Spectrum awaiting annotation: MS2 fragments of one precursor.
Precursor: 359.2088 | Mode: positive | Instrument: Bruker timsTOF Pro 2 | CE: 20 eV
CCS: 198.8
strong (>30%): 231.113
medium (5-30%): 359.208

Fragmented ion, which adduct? [M+H]+. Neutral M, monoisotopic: 358.2005. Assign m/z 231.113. C13H15N2O2+. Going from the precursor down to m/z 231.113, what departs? C6H12N2O. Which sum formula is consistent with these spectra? C19H26N4O3. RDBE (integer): 9. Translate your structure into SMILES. c1(C(=O)NC2CCCCNC2=O)ccc(N2CCCC(C(N)=O)C2)cc1.
